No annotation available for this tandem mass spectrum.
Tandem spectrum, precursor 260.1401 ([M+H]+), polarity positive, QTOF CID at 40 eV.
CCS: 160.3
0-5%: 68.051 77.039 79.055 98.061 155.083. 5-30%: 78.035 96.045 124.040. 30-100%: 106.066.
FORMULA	C14H17N3O2
SMILES	Cc1nc(C)c(C(=O)N(C)C(C)c2ccccn2)o1
